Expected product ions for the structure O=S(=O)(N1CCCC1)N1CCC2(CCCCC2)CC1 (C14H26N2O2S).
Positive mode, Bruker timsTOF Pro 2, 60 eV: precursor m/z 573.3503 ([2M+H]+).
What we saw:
m/z	I(rel)	label
70.0650	12	C4H8N+
79.0539	4	C6H7+
108.0905	8
109.1016	6	C8H13+
123.1164	4	C9H15+
134.0247	4
134.0275	21	C4H8NO2S+
150.1301	6
152.1443	22	C10H18N+
154.1569	3	C10H20N+
163.0570	4
199.1420	4
223.2172	6
287.1780	100	C14H27N2O2S+
